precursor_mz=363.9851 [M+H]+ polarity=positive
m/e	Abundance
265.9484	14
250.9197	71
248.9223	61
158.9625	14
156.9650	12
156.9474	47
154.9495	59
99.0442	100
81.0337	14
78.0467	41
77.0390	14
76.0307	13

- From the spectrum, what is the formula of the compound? C12H14BrNO5S
- Main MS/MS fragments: 156.9650 C6H6Br+, 154.9495 C6H4Br+, 99.0442 C5H7O2+, 81.0337 C5H5O+, 78.0467 C6H6+, 77.0390 C6H5+, 76.0307 C6H4+
- Anyone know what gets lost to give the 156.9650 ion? C6H9NO5S
- Structure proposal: O=S(=O)(NC1CC(C(=O)O)C1)c1cc(Br)ccc1OC
- Instrument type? Bruker timsTOF Pro 2
- CE: stepped 20/40/60 eV
- CCS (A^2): 171.3
